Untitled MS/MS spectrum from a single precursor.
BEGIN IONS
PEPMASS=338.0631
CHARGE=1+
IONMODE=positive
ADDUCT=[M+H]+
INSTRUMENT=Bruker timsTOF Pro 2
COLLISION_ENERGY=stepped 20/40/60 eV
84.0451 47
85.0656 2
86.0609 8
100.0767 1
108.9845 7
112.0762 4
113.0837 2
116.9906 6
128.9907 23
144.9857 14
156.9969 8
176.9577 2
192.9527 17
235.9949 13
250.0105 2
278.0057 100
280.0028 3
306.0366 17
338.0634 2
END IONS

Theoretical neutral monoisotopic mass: 337.0551
Formula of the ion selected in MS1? C13H18ClFNO4S+
Fragment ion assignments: 306.0366 C12H14ClFNO3S+; 278.0057 C10H10ClFNO3S+; 235.9949 C8H8ClFNO2S+; 192.9527 C6H3ClFO2S+; 128.9907 C6H3ClF+; 108.9845 C6H2Cl+; 86.0609 C4H8NO+; 84.0451 C4H6NO+
Q: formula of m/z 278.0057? C10H10ClFNO3S+
Which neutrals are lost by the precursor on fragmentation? CH4O (methanol) to 306.0366
MolecularFormula: C13H17ClFNO4S
From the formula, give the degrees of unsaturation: 5
Groups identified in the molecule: methoxy, sulfonamide, benzene ring, morpholine, aryl fluoride, aryl chloride
Which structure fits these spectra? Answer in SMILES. COCCC1COCCN1S(=O)(=O)c1c(F)cccc1Cl
Q: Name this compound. 4-(2-chloro-6-fluorobenzenesulfonyl)-3-(2-methoxyethyl)morpholine
